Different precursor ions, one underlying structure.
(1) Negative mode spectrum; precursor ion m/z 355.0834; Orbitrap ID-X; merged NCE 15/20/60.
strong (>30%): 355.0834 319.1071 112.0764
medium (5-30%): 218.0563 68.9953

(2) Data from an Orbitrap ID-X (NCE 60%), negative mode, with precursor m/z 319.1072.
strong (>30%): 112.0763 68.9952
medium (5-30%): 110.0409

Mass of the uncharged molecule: 320.1140 from 355.0834 as [M+Cl]-; 320.1145 from 319.1072 as [M-H]-.
Formula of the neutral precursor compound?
C14H16F4N2O2
Which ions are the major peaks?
from the [M+Cl]- precursor, 319.1071 C14H15F4N2O2-; 112.0764 C6H10NO-; 68.9953 CF3-
Suggested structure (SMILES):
O=C(Nc1cccc(F)c1)N1CCC(C(O)C(F)(F)F)CC1
